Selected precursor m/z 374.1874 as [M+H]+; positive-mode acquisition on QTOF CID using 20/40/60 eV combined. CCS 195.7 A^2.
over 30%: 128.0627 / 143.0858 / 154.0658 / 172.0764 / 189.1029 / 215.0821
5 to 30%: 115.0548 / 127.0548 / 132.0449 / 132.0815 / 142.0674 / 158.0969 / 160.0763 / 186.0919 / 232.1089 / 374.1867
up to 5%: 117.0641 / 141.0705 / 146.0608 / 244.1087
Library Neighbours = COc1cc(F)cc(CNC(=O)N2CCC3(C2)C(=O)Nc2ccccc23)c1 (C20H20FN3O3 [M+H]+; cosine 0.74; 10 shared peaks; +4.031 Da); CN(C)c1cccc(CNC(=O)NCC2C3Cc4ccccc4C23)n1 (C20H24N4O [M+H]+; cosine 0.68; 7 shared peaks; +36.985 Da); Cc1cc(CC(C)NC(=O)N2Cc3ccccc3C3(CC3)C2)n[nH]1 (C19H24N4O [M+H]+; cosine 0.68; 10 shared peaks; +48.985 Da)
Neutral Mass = 373.1790
Formula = C23H23N3O2
Smiles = O=C(NCC1C2Cc3ccccc3C12)N1CCC2(C1)C(=O)Nc1ccccc12
